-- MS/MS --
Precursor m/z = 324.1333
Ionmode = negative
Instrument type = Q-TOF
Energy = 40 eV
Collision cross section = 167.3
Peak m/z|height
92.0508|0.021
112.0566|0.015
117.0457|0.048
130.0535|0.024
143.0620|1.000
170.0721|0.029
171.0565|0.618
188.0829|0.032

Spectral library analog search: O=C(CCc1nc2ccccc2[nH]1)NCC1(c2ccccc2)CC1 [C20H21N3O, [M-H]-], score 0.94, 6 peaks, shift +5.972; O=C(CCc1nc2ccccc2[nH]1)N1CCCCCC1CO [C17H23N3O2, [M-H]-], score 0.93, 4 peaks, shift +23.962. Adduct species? [M-H]-. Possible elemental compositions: C11H24FN5OS2 (-0.2 ppm), C16H18F3N3O (+1.2 ppm), C10H20FN5O6 (+2.5 ppm), C13H25ClFN3OS (+4.6 ppm), C13H19N5O5 (+6.0 ppm); 38 CHNOPSFCl formulas within 10 ppm. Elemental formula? C16H18F3N3O. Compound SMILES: O=C(CCc1nc2ccccc2[nH]1)N1CCCC(C(F)(F)F)C1.
